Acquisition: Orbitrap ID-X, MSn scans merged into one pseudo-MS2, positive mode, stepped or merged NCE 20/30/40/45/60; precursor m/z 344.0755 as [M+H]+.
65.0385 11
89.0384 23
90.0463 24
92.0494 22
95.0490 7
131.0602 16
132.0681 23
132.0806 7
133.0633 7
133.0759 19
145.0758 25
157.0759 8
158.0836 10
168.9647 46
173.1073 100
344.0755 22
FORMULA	C17H18BrN3
PRECURSOR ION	C17H19BrN3+
FRAGMENTS	173.1073 C11H13N2+; 168.9647 C7H6Br+; 145.0758 C9H9N2+
GROUPS	aniline nitrogen, benzene ring, imidazole, aryl bromide
SMILES	CCCn1c(CNc2ccc(Br)cc2)nc2ccccc21
